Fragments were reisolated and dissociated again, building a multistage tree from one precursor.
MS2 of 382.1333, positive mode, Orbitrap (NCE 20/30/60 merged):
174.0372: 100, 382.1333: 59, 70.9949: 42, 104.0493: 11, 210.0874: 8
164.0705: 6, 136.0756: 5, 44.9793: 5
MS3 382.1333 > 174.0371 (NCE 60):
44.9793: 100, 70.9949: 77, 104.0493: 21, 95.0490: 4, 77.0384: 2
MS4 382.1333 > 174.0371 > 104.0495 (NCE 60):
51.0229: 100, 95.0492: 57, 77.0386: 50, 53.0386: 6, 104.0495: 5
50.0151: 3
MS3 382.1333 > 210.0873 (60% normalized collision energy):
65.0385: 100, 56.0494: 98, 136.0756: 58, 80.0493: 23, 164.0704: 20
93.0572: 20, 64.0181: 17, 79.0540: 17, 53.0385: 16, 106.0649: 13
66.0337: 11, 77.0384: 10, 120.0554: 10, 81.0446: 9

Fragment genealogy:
C19H20N5O2S+ -(C9H12N4O2)-> C10H8NS+
Question: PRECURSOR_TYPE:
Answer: [M+H]+
Question: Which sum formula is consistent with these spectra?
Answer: C19H19N5O2S
Question: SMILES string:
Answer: O=C(NCc1csc(-c2ccccc2)n1)c1ccc(N2CCOCC2)nn1
